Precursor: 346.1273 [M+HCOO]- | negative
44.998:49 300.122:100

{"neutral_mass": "301.1290", "candidate_formulas": "C15H18F3NO2 (+0.4 ppm), C9H20FN3O7 (+1.9 ppm), C10H19ClF3N5 (+3.3 ppm), C12H19F4NO3 (-3.4 ppm), C11H25FNO3PS (+4.7 ppm); 18 CHNOPSFCl formulas within 5 ppm", "formula": "C15H18F3NO2", "precursor_ion": "C16H19F3NO4-", "neutral_losses": "CH2O2 (formic acid from the adduct) to 300.122", "smiles": "CC1(CNC(=O)c2cccc(C(F)(F)F)c2)CCOCC1", "name": "N-[(4-methyloxan-4-yl)methyl]-3-(trifluoromethyl)benzamide", "instrument": "Orbitrap ID-X", "collision_energy": "20% (normalized)"}
